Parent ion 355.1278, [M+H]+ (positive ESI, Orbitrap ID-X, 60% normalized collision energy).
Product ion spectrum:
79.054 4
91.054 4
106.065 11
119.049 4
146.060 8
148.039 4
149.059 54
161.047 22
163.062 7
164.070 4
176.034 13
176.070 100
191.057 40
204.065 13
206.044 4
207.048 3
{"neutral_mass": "354.1216", "precursor_ion": "C19H19N2O5+", "fragments": "191.057 C10H9NO3+; 176.070 C10H10NO2+; 161.047 C9H7NO2+", "diagnostic_ions": "91.054 = benzyl/tropylium", "formula": "C19H18N2O5", "rdbe": "12", "class": "Carboxylic acids and derivatives / Amino acids, peptides, and analogues", "groups": "carboxylic acid; amide; methoxy; benzene ring; indole", "smiles": "O(C)c1ccc(OC)c2[nH]c(C(=O)NC(C(=O)O)c3ccccc3)cc12"}
